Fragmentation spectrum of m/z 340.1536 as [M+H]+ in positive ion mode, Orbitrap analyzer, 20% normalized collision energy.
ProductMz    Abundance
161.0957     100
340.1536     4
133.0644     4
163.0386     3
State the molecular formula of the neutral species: C20H21NO4. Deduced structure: COC(=O)c1ccc(C(=O)NC(C)Cc2ccc3c(c2)CCO3)cc1.
